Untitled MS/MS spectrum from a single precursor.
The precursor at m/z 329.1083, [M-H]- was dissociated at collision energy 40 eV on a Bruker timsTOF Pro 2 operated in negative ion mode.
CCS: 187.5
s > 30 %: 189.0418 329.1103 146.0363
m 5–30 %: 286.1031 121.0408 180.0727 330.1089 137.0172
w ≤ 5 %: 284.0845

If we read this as [M-H]-, the neutral should be 329.1083 + 1.0073 = 330.1156 Da.
66 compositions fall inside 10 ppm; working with C16H18N4O2S (+1.6 ppm; RDBE 10).
Assigned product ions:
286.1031 C15H16N3OS-, loss of isocyanic acid (CHNO)
180.0727 C9H12N2S-, loss of C7H5N2O2
146.0363 C7H4N3O-, loss of C9H13NOS
137.0172 C6H5N2S-, loss of C10H12N2O2
121.0408 C6H5N2O-, loss of C10H12N2OS
Substructures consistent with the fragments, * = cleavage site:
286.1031 *c1ccc(C(=O)Nc2nc3c(s2)CCCCCC3)nc1
180.0727 *Nc1nc2c(s1)CCCCCC2
121.0408 *c1ccc(C(N)=O)cn1
Confirmed: NC(=O)c1ccc(C(=O)Nc2nc3c(s2)CCCCCC3)nc1 (C16H18N4O2S).
